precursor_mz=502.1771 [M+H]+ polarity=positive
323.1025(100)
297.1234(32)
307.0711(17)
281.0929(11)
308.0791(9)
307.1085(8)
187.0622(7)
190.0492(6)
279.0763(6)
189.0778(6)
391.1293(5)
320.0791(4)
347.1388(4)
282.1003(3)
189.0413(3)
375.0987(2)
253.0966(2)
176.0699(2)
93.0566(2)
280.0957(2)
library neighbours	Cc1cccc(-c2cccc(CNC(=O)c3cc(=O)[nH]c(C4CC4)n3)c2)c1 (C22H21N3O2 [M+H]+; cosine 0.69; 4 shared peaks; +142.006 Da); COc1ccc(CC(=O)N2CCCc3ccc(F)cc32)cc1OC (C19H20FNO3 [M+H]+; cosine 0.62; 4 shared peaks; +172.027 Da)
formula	C28H24FN3O5
class	Organic oxygen compounds > Organooxygen compounds > Ethers
name	Cabozantinib
smiles	COc1cc2nccc(Oc3ccc(NC(=O)C4(C(=O)Nc5ccc(F)cc5)CC4)cc3)c2cc1OC
instrument	Orbitrap ID-X
collision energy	60% (normalized)
